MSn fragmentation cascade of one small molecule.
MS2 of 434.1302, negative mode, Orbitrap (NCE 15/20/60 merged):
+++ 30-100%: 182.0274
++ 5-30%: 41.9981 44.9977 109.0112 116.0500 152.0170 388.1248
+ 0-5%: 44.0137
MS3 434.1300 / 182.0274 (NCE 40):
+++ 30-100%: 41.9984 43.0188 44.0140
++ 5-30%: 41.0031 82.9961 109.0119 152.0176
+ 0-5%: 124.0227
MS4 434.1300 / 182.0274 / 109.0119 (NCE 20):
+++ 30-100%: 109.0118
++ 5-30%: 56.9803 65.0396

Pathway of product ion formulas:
C19H21FN5O4S-, minus C11H13FN4O2 gives C8H8NO2S-, minus C2H3NO2 gives C6H5S-
{"adduct": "[M+HCOO]-", "formula": "C18H20FN5O2S", "smiles": "Cc1c(NC(=O)NC(CCO)c2cccs2)nnn1Cc1ccccc1F"}
